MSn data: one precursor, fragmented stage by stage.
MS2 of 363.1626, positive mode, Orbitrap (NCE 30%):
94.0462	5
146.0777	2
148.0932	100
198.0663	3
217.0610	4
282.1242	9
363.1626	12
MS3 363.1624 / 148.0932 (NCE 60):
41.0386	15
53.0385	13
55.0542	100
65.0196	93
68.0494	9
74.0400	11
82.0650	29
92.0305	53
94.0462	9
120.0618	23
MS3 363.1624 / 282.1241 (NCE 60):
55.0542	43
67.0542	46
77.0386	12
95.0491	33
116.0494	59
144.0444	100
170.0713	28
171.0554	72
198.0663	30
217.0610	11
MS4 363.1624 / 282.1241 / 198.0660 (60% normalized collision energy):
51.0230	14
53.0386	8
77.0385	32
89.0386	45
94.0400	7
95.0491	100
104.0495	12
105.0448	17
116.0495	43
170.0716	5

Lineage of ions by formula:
C18H21F2N4O2+, minus C11H9N3O2 gives C7H12F2N+
C18H21F2N4O2+, minus C2H5F2N gives C16H16N3O2+, minus C5H8O gives C11H8N3O+
Which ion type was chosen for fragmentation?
[M+H]+
Elemental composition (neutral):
C18H20F2N4O2
Output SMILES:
O=C(NC1CCN(CC(F)F)CC1)c1cnc(Oc2ccccc2)cn1
